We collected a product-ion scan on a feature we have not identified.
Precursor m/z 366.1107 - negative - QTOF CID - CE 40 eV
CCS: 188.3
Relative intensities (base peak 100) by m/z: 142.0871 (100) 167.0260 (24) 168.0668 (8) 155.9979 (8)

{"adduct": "[M-H]-", "formula": "C18H22ClNO5", "smiles": "O=C(Cc1cc(Cl)c2c(c1)OCCCO2)NC1CCC(C(=O)O)CC1", "name": "4-[2-(9-chloro-3,4-dihydro-2H-1,5-benzodioxepin-7-yl)acetamido]cyclohexane-1-carboxylic acid"}
